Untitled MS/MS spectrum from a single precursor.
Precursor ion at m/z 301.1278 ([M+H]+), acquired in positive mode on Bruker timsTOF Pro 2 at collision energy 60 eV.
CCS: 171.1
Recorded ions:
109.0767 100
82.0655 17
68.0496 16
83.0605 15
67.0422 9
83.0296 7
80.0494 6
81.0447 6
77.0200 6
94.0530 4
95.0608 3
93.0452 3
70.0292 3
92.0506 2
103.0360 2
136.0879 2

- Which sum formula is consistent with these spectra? C13H15F3N4O
- SMILES: FC(F)(F)C1(c2noc(C(C)c3cnn(C)c3)n2)CCC1
